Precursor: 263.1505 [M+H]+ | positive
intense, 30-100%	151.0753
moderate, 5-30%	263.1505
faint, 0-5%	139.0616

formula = C13H18N4O2
fragments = 151.0753 C9H11O2+, 139.0616 C5H7N4O+
smiles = Cc1oc(C(C)C)cc1C(=O)N(C)Cc1ncn[nH]1
instrument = Orbitrap ID-X
collision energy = 20% (normalized)
